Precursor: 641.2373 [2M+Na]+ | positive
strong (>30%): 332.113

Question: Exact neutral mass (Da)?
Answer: 309.1237
Question: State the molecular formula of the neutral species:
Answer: C13H16FN5O3
Question: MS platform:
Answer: Bruker timsTOF Pro 2
Question: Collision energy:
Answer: stepped 20/40/60 eV
Question: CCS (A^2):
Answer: 242.0
